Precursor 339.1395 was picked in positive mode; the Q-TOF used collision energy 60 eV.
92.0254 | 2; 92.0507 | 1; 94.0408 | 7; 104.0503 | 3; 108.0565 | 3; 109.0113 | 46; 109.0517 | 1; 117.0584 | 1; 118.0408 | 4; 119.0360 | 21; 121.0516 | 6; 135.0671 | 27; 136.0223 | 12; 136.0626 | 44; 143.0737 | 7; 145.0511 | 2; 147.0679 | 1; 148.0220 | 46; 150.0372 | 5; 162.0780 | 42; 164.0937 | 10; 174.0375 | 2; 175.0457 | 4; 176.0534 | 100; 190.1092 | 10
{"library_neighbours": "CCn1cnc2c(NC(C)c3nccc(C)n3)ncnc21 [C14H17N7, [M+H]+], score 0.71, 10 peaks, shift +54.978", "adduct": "[M+H]+", "neutral_mass": "338.1314", "formula": "C17H18N6S", "fragments": "176.0534 C10H10NS+; 164.0937 C7H10N5+; 162.0780 C7H8N5+; 148.0220 C8H6NS+; 136.0626 C5H6N5+; 136.0223 C7H6NS+; 135.0671 C6H7N4+; 119.0360 C5H3N4+", "smiles": "CCn1cnc2c(NC(C)Cc3nc4ccccc4s3)ncnc21"}
